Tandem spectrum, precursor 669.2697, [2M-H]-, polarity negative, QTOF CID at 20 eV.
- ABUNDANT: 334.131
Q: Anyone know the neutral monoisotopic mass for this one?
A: 335.1382
Q: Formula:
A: C18H17N5O2
